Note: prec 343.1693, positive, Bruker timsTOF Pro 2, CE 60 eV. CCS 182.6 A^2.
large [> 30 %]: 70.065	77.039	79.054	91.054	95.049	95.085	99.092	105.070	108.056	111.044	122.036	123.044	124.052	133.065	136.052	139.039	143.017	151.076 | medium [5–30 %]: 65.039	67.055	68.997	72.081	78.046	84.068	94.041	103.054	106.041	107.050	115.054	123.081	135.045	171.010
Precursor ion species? [M+H]+
exact_mass_neutral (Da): 342.1613
What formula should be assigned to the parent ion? C16H27N2O4S+
What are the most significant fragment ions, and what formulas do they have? 151.076 C9H11O2+; 133.065 C9H9O+; 105.070 C8H9+; 103.054 C8H7+; 99.092 C5H11N2+; 77.039 C6H5+; 70.065 C4H8N+; 67.055 C5H7+
Which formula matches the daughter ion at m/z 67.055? C5H7+
Q: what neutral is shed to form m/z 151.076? C7H16N2O2S
Are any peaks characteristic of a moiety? 77.039 = phenyl
Molecular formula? C16H26N2O4S
Determine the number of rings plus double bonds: 5
Predicted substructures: tertiary amine, sulfonamide, benzene ring, piperazine
Structure, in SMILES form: CCOc1cc(S(=O)(=O)N2CCN(C)CC2)c(OCC)cc1C
